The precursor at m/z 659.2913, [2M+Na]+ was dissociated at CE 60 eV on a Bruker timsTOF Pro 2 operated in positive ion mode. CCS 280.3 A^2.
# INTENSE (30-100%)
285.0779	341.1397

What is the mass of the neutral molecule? 318.1514
Formula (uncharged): C16H22N4OS
Major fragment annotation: 285.0779 C12H14N4NaOS+
Report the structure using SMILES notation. Cc1nc(NC(=O)c2cc(C3CC3)n(C(C)(C)C)n2)sc1C
